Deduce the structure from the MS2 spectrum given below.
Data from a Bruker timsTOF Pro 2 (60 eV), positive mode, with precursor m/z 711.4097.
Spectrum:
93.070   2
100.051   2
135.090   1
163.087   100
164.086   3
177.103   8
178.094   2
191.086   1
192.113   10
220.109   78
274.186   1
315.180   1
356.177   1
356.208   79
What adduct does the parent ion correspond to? [2M+H]+. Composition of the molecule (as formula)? C19H25N5O2. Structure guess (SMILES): Cc1nnc(C23CCCC2CN(C(=O)c2c4c(nn2C)CCCC4)C3)o1.
